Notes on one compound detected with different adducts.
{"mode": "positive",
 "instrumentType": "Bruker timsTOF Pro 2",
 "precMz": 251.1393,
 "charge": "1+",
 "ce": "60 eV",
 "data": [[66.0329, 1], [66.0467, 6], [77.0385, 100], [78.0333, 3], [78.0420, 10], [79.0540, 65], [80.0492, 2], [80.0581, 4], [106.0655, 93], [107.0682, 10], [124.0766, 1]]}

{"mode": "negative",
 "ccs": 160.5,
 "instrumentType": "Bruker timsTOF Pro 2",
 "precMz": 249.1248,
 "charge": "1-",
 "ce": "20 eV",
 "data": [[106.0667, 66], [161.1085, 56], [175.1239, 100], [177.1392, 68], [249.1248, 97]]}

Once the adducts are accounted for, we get 250.1320 from 251.1393 as [M+H]+; 250.1321 from 249.1248 as [M-H]-.
- Chemical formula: C13H18N2O3
- Which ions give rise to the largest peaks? from the [M-H]- precursor, 177.1392 C11H17N2-, 175.1239 C11H15N2-, 161.1085 C10H13N2-, 106.0667 C7H8N-
- SMILES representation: CCc1ccnc(C(=O)N(CC(=O)O)C(C)C)c1
- What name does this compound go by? 2-[1-(4-ethylpyridin-2-yl)-N-(propan-2-yl)formamido]acetic acid
